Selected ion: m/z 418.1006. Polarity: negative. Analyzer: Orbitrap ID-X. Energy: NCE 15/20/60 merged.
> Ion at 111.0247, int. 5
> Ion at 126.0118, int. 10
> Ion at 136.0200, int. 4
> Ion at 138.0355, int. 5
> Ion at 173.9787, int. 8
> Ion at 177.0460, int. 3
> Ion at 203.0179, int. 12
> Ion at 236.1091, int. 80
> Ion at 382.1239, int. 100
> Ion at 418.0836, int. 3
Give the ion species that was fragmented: [M+Cl]-. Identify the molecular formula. C17H22FN3O4S. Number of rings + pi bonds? 8. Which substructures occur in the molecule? sulfonamide; benzene ring; pyrazole; aryl fluoride. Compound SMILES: CCOc1ccc(S(=O)(=O)Nc2cnn(CC3CCOCC3)c2)cc1F.
